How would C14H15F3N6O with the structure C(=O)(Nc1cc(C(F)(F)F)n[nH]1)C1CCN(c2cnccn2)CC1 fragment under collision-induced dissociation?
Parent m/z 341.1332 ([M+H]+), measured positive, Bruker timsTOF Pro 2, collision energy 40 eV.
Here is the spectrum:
79.030 (36), 81.045 (29), 93.058 (26), 95.049 (25), 96.056 (32), 108.056 (999), 134.072 (260), 145.077 (26), 146.073 (38), 147.079 (24), 152.043 (24), 160.087 (45), 162.103 (503), 172.087 (124), 190.098 (217), 244.070 (21)
